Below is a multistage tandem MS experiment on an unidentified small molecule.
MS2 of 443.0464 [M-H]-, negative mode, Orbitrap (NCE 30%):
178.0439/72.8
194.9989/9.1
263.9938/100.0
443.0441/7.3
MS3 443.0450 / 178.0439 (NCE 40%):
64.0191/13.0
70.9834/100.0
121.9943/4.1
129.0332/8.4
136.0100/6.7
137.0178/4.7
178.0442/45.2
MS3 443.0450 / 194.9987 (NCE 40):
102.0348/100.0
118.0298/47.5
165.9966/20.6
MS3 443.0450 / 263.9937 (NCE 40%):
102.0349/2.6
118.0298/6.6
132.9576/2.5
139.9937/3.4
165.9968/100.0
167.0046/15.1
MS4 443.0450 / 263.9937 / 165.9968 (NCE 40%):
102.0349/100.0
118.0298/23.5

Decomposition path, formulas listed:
C17H14F3N4O3S2-, minus C9H6F3NO3S gives C8H8N3S-
{"formula": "C17H15F3N4O3S2", "smiles": "Cc1nnc2sc(C(=O)NCc3ccc(S(=O)(=O)C(F)(F)F)cc3)c(N)c2c1C"}
